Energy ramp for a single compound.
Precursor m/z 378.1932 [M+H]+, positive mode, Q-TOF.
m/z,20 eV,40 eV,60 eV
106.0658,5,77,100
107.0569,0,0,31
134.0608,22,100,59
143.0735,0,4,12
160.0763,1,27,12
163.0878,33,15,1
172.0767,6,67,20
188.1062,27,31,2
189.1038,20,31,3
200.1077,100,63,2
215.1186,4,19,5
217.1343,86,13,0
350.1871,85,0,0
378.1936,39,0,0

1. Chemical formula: C21H23N5O2
2. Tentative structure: CCOc1ccc(-c2cn(C3CN(C(=O)CCc4cccnc4)C3)nn2)cc1
